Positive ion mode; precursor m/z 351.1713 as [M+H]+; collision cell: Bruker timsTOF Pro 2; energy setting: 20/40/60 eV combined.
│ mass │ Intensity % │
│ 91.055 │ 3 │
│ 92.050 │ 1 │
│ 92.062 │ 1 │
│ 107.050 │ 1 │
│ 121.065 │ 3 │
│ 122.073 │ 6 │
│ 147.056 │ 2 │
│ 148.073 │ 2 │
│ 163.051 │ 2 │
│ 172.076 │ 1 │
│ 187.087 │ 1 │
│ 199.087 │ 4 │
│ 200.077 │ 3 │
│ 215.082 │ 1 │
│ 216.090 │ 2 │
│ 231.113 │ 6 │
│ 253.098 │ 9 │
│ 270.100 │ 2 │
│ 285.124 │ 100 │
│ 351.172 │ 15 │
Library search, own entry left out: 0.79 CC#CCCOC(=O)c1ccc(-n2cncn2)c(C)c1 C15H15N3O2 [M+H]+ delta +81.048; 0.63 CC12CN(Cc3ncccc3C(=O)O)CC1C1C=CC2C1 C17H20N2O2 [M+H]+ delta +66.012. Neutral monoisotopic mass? 350.1630. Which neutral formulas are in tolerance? C16H25F3N2OS (+0.2 ppm), C9H25F2N6O4P (-0.8 ppm), C11H23FN8O2S (-2.4 ppm), C21H22N2O3 (+2.8 ppm), C14H19FN8O2 (+7.2 ppm); 55 CHNOPSFCl formulas within 10 ppm. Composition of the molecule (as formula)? C21H22N2O3. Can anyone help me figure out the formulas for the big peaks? 285.124 C16H17N2O3+; 253.098 C15H13N2O2+; 231.113 C13H15N2O2+; 199.087 C12H11N2O+; 122.073 C8H10O+; 91.055 C7H7+. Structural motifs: amide; methoxy; benzene ring; pyridine. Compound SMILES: COc1cc(C)ccc1Oc1ccc(NC(=O)C2CC3C=CC2C3)cn1.
